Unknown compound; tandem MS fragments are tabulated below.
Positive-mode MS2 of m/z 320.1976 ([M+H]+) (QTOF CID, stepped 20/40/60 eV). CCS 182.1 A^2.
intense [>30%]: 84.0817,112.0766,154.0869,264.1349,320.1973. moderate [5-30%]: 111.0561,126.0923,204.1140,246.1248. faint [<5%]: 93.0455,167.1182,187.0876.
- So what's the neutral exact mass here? 319.1896
- Elemental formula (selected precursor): C17H26N3O3+
- List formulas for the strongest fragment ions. 264.1349 C13H18N3O3+, 246.1248 C13H16N3O2+, 204.1140 C11H14N3O+, 154.0869 C8H12NO2+, 126.0923 C7H12NO+, 112.0766 C6H10NO+, 111.0561 C5H7N2O+, 84.0817 C5H10N+
- Formula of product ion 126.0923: C7H12NO+
- What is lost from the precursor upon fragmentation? C4H8 (butene) to 264.1349
- Which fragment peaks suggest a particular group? 84.0817 = tetrahydropyridinium (piperidine type)
- Which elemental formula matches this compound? C17H25N3O3
- Rings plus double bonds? 7
- Contained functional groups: amide, pyridine, piperidine
- Give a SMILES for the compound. CC(=O)N1CCCC(C(=O)Nc2ccc(OCC(C)C)nc2)C1
